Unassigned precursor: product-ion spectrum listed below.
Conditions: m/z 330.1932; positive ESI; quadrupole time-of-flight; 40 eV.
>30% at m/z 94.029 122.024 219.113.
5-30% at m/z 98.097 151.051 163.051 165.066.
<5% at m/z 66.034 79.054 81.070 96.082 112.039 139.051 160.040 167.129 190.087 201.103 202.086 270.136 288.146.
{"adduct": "[M+H]+", "neutral_mass": "329.1852", "precursor_ion": "C17H24N5O2+", "fragments": "219.113 C12H15N2O2+; 122.024 C6H4NO2+; 94.029 C5H4NO+", "formula": "C17H23N5O2", "rdbe": "9", "groups": "amide, pyridine, piperidine", "smiles": "CC(C)Oc1cccc(C(=O)N2CCCC(Cn3cncn3)C2)n1"}
